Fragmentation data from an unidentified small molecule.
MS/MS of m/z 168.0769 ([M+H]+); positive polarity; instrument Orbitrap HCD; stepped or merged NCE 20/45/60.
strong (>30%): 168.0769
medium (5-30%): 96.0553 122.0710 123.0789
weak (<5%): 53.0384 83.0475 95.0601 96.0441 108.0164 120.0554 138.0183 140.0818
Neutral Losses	CO (carbon monoxide) to 140.0818; CH2O2 (formic acid (or H2O + CO)) to 122.0710
Formula	C7H9N3O2
Smiles	O=C(O)C1CCCc2ncnn21
